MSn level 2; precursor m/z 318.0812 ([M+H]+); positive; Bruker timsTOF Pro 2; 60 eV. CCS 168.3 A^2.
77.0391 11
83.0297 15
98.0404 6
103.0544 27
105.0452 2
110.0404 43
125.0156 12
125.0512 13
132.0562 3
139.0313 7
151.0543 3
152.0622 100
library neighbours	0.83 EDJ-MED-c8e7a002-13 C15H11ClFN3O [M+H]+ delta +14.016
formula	C16H13ClFN3O
diagnostic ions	125.0156 = chlorobenzyl; 77.0391 = phenyl
name	3-(2-chlorophenyl)-N-(6-fluoro-1H-1,3-benzodiazol-2-yl)propanamide
smiles	O=C(CCc1ccccc1Cl)Nc1nc2ccc(F)cc2[nH]1
